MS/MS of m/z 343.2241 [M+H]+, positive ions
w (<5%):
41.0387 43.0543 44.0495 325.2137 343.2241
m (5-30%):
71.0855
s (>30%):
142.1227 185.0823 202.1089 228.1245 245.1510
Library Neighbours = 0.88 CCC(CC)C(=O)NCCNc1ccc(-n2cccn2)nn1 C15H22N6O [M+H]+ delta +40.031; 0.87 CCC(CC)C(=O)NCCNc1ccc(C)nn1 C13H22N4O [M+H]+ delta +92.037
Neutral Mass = 342.2168
Candidate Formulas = C18H26N6O (0.0 ppm), C20H29F3O (-0.7 ppm), C18H34N2S2 (+1.4 ppm), C10H30N8O3S (+1.9 ppm), C15H27FN6O2 (-3.3 ppm); 13 CHNOPSFCl formulas within 5 ppm
Formula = C18H26N6O
Fragments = 325.2137 C18H25N6+, 245.1510 C12H17N6+, 228.1245 C12H14N5+, 202.1089 C10H12N5+, 185.0823 C10H9N4+, 142.1227 C8H16NO+, 71.0855 C5H11+, 44.0495 C2H6N+
Groups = amide; pyridine
Smiles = CCC(CC)C(=O)NCCNc1ccc(Nc2cccc(C)n2)nn1
Instrument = Orbitrap ID-X
Collision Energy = 45% (normalized)
